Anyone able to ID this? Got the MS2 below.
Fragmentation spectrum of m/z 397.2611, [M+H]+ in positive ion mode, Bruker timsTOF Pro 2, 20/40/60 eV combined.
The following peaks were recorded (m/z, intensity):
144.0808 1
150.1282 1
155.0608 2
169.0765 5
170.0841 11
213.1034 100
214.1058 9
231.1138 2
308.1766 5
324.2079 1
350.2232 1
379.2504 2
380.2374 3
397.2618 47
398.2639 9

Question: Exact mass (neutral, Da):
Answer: 396.2525
Question: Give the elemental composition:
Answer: C23H32N4O2
Question: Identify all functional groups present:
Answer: amide; primary amine; benzene ring; piperidine; pyrazole
Question: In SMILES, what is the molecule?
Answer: C1C(C2CC(N)CCO2)CCCN1C(=O)c1cc(C)n(-c2cc(C)cc(C)c2)n1
